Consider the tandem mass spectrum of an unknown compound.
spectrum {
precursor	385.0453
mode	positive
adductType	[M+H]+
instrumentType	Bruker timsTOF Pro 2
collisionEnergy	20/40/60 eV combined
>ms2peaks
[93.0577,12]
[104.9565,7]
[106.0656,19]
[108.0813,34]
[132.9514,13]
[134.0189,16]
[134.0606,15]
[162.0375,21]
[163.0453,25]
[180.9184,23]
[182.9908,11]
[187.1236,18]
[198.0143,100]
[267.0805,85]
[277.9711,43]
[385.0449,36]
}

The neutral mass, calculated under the [M+H]+ assumption, is 385.0453 - 1.0073 = 384.0380 Da.
Formula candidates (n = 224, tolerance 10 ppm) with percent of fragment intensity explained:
C13H18ClFN2O4S2 -0.1 ppm, 100%
C12H18FN2O5PS2 +0.4 ppm, 100%
C16H17ClN2O3S2 +2.9 ppm, 100%
Tie-break: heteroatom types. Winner C16H17ClN2O3S2 (+2.9 ppm, RDBE 9); runner-up C13H18ClFN2O4S2 needs more element kinds.
Explained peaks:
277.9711 C9H9ClNO3S2+, loss of C7H9N
267.0805 C12H15N2O3S+, loss of C4H3ClS
187.1236 C12H15N2+, loss of C4H3ClO3S2
180.9184 C4H2ClO2S2+, loss of C12H16N2O
134.0606 C8H8NO+, loss of C8H10ClNO2S2
108.0813 C7H10N+, loss of C9H8ClNO3S2
106.0656 C7H8N+, loss of C9H10ClNO3S2
Fragments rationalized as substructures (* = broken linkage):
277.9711 *C(=O)C1CCN(S(=O)(=O)c2sccc2Cl)C1
267.0805 *S(=O)(=O)N1CCC(C(=O)N(C)c2ccccc2)C1
180.9184 *S(=O)(=O)c1sccc1Cl
134.0606 *C(=O)N(C)c1ccccc1
Confirmed: CN(C(=O)C1CCN(S(=O)(=O)c2sccc2Cl)C1)c1ccccc1 (C16H17ClN2O3S2).
